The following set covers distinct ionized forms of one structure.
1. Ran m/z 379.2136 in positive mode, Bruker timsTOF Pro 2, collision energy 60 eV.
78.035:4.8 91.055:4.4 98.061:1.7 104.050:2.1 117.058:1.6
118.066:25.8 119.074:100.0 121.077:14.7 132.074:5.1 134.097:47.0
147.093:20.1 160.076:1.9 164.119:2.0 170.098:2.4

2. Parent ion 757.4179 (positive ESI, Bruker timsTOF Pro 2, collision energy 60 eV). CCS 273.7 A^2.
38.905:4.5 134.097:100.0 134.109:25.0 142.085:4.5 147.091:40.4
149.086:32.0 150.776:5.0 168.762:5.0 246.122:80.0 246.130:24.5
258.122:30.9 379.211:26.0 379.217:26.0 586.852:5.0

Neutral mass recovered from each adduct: 378.2063 from 379.2136 as [M+H]+, 378.2053 from 757.4179 as [2M+H]+.
Elemental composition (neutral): C22H26N4O2
What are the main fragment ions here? from the [2M+H]+ precursor, 246.122 C13H16N3O2+, 147.091 C9H11N2+, 142.085 C7H12NO2+, 134.097 C9H12N+
Suggested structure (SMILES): CCc1ccccc1N1CC(C(=O)N2CCN(c3ccccn3)CC2)CC1=O
